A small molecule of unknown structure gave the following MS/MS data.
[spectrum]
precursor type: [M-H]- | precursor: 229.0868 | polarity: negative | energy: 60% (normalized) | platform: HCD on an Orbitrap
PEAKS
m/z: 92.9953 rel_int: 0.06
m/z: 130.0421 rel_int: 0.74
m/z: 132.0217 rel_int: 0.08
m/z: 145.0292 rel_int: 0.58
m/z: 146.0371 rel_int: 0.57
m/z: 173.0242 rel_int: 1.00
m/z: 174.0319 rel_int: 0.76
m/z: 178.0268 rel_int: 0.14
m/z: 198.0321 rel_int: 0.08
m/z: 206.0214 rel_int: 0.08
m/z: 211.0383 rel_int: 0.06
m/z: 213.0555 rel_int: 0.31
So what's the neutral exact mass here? 230.0943
Give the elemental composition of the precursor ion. C14H13O3-
Fragment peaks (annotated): 174.0319 C10H6O3-, 173.0242 C10H5O3-, 146.0371 C9H6O2-, 145.0292 C9H5O2-, 130.0421 C9H6O-
Formula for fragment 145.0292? C9H5O2-
Neutral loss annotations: C4H8 (butene) to 173.0242
Write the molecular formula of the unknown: C14H14O3
Anyone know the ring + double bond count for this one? 8
Which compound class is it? Hydroxycoumarins
Classify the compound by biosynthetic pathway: Shikimates and Phenylpropanoids > Coumarins > Simple coumarins
Functional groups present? phenol; benzene ring; prenyl
Substance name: Demethylsuberosin
Top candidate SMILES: CC(C)=CCc1cc2ccc(=O)oc2cc1O
Has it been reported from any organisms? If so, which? Angelica gigas, Brosimum rubescens, Citrus sulcata and others
